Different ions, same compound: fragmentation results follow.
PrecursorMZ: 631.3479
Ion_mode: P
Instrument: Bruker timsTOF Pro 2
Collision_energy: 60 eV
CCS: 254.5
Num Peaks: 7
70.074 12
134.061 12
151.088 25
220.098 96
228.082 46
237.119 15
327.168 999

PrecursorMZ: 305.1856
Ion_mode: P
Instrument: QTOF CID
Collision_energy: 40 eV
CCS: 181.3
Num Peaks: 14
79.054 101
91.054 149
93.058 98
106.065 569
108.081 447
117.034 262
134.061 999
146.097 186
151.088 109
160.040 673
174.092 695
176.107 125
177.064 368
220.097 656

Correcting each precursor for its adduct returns 304.1793 from 631.3479 as [2M+Na]+; 304.1783 from 305.1856 as [M+H]+.
1. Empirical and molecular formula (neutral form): C17H24N2O3
2. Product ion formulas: from the [M+H]+ precursor, 220.097 C12H14NO3+; 174.092 C11H12NO+; 160.040 C9H6NO2+; 134.061 C8H8NO+; 106.065 C7H8N+
3. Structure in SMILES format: CCC(OC1CCCC1)C(=O)Nc1cc(C(N)=O)ccc1C
